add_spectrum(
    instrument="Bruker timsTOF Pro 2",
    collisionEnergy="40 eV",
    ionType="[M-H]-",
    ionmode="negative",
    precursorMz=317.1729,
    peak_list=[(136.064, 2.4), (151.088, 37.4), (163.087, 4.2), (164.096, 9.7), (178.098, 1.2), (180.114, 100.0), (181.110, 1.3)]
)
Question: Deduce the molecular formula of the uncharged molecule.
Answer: C15H22N6O2
Question: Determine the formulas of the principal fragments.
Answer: 180.114 C9H14N3O-, 163.087 C9H11N2O-, 151.088 C8H11N2O-
Question: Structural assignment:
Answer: O=C(NCc1c(CC)c(CC)n[nH]c1=O)NCc1ccnn1C
